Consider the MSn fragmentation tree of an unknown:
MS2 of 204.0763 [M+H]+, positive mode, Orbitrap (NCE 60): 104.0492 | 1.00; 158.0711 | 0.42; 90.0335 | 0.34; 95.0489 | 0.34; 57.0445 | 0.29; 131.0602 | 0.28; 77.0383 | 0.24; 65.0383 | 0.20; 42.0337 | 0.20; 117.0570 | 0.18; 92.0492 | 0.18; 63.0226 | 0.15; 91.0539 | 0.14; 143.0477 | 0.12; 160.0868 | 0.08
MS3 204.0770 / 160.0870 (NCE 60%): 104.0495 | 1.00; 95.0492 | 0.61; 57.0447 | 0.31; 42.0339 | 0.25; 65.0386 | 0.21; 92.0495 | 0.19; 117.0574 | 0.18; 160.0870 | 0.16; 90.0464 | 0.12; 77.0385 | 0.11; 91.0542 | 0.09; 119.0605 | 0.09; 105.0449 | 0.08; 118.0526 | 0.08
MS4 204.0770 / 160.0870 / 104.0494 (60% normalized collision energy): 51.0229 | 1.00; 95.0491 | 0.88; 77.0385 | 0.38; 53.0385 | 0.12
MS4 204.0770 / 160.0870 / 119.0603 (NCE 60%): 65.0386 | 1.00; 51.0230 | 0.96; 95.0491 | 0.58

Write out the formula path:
C10H10N3O2+, minus CO2 gives C9H10N3+, minus C2H4N2 gives C7H6N+
C10H10N3O2+, minus CO2 gives C9H10N3+, minus C2H3N gives C7H7N2+
{"formula": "C10H9N3O2", "smiles": "Cn1cnc(-c2ccc(C(=O)O)cc2)n1"}
